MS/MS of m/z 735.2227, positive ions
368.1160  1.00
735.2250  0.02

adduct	[2M+H]+
neutral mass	367.1081
formula	C18H14FN5O3
rdbe	14
instrument	Bruker timsTOF Pro 2
collision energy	20 eV
ccs	265.3
